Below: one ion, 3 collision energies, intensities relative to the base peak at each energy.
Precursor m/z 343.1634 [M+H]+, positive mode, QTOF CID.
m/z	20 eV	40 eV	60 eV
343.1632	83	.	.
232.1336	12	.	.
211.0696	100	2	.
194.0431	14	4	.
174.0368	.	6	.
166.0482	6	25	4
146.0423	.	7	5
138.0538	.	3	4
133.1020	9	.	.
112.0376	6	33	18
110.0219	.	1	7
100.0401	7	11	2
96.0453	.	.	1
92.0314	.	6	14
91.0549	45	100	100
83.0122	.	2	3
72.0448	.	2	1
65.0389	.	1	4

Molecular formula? C17H21F3N2O2
Structure, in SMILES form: c1ccccc1CCC(C)NC(=O)C1CC(=O)N(CC(F)(F)F)C1
